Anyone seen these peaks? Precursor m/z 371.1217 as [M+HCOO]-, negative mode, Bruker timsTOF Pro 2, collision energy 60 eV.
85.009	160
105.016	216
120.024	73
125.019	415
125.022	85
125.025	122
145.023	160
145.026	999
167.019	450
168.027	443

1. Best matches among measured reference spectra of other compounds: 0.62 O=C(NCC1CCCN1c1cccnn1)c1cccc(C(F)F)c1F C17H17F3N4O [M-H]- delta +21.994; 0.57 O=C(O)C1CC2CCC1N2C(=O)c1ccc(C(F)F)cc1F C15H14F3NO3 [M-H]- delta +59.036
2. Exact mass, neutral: 326.1242
3. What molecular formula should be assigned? C16H17F3N2O2
4. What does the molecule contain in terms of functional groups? amide, lactam, benzene ring, aryl fluoride
5. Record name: N-[(2S,3R)-2-cyclopropyl-6-oxopiperidin-3-yl]-2-(2,4,5-trifluorophenyl)acetamide
6. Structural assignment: O=C(Cc1cc(F)c(F)cc1F)NC1CCC(=O)NC1C1CC1
